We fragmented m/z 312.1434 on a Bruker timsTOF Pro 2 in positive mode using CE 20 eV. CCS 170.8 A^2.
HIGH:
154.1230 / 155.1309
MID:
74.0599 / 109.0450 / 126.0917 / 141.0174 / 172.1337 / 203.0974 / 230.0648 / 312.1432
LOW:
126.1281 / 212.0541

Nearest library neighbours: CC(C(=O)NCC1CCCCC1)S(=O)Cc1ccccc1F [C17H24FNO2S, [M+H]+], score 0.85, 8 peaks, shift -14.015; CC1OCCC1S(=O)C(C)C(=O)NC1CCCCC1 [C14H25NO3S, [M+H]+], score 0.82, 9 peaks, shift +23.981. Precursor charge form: [M+H]+. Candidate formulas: C16H22FNO2S (+1.9 ppm), C15H21NO6 (-2.5 ppm), C11H17N7O4 (+6.2 ppm); 27 CHNOPSFCl formulas within 10 ppm. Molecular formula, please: C16H22FNO2S. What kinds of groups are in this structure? amide, benzene ring, aryl fluoride. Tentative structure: CC(C(=O)NC1CCCCC1)S(=O)Cc1cccc(F)c1.
